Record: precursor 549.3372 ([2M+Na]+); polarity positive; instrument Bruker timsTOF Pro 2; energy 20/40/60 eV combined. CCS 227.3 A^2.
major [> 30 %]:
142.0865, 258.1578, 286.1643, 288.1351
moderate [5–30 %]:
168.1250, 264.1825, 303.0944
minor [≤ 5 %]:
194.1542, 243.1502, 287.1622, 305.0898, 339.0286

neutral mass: 263.1746
formula: C13H21N5O
precursor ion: C26H42N10NaO2+
smiles: CC(C(=O)N1CCCCC1Cc1nn[nH]n1)C1CC1
